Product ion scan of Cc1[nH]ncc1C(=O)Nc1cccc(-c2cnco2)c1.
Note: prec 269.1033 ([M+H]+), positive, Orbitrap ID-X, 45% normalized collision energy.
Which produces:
ProductMz I(rel)
68.0128   2
83.0601   9
94.0649   4
106.0649  9
109.0394  100
118.0649  3
132.0443  5
133.0759  8
134.0599  2
161.0710  12
211.0506  3
